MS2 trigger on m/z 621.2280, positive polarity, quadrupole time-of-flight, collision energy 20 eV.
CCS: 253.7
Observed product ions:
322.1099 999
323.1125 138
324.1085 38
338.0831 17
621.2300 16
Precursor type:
[2M+Na]+
Uncharged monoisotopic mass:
299.1191
Best-fit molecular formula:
C14H21NO4S
